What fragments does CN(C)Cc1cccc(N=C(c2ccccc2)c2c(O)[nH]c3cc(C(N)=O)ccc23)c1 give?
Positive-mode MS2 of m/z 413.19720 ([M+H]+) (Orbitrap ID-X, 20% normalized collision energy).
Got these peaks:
strong (>30%): 368.13913 [C23H18N3O2+] 413.19730 [C25H25N4O2+]
medium (5-30%): 325.13336 [C22H17N2O+]
weak (<5%): 297.13861 [C21H17N2+]
